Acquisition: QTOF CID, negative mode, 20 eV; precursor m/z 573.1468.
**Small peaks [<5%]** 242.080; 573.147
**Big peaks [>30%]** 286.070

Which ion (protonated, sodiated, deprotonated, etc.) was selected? [2M-H]-. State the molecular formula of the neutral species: C13H12F3NO3. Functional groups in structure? carboxylic acid, amide, benzene ring, trifluoromethyl. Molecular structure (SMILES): Cc1ccc(NC(=O)C2CC2C(=O)O)cc1C(F)(F)F.
